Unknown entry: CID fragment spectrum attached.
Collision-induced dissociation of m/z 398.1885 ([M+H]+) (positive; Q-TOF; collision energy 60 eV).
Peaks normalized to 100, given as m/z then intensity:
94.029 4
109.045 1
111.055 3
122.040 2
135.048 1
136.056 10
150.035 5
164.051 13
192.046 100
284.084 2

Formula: C22H24FN3O3
Smiles: O=C1CCc2cc(C(=O)Nc3ncccc3OCC3CCCCC3)c(F)cc2N1
